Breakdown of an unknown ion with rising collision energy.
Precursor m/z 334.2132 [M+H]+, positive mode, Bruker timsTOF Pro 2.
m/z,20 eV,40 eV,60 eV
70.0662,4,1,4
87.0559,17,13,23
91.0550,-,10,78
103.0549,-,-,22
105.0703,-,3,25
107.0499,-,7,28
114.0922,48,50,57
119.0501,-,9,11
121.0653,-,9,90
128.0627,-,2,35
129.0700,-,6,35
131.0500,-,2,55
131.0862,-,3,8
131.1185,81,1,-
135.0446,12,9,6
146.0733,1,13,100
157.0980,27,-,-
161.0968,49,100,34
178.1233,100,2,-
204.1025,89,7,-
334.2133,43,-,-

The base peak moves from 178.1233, C11H16NO+, at the lowest energy to 146.0733, C8H8N3+, at the highest.
Q: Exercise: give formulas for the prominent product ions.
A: 204.1025 C12H14NO2+; 178.1233 C11H16NO+; 161.0968 C11H13O+; 157.0980 C7H13N2O2+; 146.0733 C8H8N3+; 131.1185 C6H15N2O+; 131.0500 C9H7O+; 129.0700 C10H9+
Q: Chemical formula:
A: C18H27N3O3
Q: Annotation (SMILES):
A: COc1ccc(C2CCCN2C(=O)NCCNC(=O)C(C)C)cc1
